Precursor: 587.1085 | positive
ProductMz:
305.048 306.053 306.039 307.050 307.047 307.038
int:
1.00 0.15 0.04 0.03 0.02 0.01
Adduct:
[2M+Na]+
Which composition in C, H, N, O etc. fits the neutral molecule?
C11H11FN4O2S
Instrument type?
Bruker timsTOF Pro 2
CE:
20 eV
Collision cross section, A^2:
225.4
